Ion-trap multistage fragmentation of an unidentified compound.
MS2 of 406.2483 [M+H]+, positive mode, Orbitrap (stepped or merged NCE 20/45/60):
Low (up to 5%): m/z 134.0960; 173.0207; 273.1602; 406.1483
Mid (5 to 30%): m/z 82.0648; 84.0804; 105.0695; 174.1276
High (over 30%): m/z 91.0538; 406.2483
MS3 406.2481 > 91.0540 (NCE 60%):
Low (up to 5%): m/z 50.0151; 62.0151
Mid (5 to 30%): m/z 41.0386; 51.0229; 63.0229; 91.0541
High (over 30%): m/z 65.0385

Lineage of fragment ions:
C25H32N3O2+ -(C18H25N3O2)-> C7H7+
FORMULA: C25H31N3O2
NAME: N-(1-BENZYLPIPERIDIN-4-YL)-5-OXO-1-(2-PHENYLETHYL)PYRROLIDINE-3-CARBOXAMIDE
SMILES: O=C(NC1CCN(Cc2ccccc2)CC1)C1CC(=O)N(CCc2ccccc2)C1
